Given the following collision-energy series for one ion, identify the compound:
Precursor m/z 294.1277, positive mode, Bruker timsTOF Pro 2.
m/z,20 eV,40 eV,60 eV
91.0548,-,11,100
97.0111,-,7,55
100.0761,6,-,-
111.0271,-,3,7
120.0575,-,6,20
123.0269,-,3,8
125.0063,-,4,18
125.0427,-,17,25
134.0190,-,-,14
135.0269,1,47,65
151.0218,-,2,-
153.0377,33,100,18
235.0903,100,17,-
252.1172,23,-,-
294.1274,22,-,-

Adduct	[M+H]+
Formula	C14H19N3O2S
Smiles	CC(C)c1ccsc1-c1nc(C(C)(C)NC(C)=O)no1
Name	N-(2-{5-[3-(propan-2-yl)thiophen-2-yl]-1,2,4-oxadiazol-3-yl}propan-2-yl)acetamide
